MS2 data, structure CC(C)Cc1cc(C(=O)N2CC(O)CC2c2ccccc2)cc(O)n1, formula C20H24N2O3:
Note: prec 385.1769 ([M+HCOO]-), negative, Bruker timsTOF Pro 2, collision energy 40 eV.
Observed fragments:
150.090;0.29, 235.109;1.00, 235.131;0.21,
339.176;0.21
CCS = 272.0
